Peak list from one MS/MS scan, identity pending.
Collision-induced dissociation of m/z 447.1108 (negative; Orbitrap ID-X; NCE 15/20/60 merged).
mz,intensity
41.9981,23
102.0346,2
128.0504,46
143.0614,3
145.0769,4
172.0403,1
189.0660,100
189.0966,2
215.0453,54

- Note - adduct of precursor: [M+Cl]-
- Determine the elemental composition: C25H20N2O4
- Substructures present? carboxylic acid, nitrile, carbamate, benzene ring
- Which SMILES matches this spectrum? N#Cc1ccc(C(CC(=O)O)NC(=O)OCC2c3ccccc3-c3ccccc32)cc1
